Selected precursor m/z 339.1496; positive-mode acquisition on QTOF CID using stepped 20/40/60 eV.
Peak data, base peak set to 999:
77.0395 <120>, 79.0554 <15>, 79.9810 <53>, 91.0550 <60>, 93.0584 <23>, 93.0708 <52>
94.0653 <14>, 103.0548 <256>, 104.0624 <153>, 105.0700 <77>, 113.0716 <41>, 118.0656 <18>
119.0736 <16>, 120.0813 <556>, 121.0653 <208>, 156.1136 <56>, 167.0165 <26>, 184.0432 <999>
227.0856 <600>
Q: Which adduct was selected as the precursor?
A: [M+H]+
Q: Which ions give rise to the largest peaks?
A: 227.0856 C10H15N2O2S+, 184.0432 C8H10NO2S+, 104.0624 C8H8+, 103.0548 C8H7+, 77.0395 C6H5+
Q: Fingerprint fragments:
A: 91.0550 = benzyl/tropylium, 77.0395 = phenyl
Q: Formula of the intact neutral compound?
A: C15H22N4O3S
Q: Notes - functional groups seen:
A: tertiary amine, sulfonamide, benzene ring
Q: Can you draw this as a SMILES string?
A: CCCc1noc(CN(C)C(C)c2ccc(S(N)(=O)=O)cc2)n1
